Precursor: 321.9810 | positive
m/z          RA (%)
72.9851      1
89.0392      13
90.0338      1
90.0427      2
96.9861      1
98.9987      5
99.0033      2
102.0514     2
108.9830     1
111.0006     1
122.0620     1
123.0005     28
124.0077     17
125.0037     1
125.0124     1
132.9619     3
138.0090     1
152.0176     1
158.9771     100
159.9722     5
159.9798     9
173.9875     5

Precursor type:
[M+H]+
Predicted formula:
C10H9Cl2N3O3S
Proposed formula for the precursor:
C10H10Cl2N3O3S+
Fragment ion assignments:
89.0392 C7H5+
Annotation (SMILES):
Cc1nc(NS(=O)(=O)Cc2ccc(Cl)cc2Cl)no1
MS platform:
Bruker timsTOF Pro 2
CE:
60 eV
CCS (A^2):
159.2
